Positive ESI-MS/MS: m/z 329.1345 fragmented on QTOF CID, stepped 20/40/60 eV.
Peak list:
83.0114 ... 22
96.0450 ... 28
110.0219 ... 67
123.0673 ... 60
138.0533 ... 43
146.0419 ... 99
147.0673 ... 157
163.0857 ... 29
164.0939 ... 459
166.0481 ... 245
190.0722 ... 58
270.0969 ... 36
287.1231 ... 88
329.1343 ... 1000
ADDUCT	[M+H]+
NEUTRAL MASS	328.1259
PRECURSOR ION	C13H16F3N6O+
FRAGMENTS	287.1231 C11H14F3N6+; 166.0481 C6H7F3NO+; 146.0419 C6H6F2NO+; 138.0533 C5H7F3N+; 110.0219 C3H3F3N+
FORMULA	C13H15F3N6O
RDBE	8
GROUPS	lactam, aniline nitrogen, pyrazole, pyrimidine, trifluoromethyl
NAME	4-({1,6-dimethyl-1H-pyrazolo[3,4-d]pyrimidin-4-yl}amino)-1-(2,2,2-trifluoroethyl)pyrrolidin-2-one
SMILES	C(F)(F)(F)CN1CC(Nc2nc(C)nc3c2cnn3C)CC1=O
